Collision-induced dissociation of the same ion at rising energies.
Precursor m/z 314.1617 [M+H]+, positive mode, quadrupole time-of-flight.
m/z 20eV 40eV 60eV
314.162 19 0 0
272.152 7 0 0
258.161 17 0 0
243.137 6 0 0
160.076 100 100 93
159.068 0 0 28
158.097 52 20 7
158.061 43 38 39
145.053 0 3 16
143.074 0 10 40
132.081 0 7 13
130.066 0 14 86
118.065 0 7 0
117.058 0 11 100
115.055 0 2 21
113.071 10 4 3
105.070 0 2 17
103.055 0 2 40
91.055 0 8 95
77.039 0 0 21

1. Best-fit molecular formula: C16H19N5O2
2. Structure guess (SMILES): CC(=O)N1CCN(C(=O)c2cn(-c3ccc(C)cc3)nn2)CC1
3. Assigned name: 1-{4-[1-(4-methylphenyl)-1H-1,2,3-triazole-4-carbonyl]piperazin-1-yl}ethan-1-one
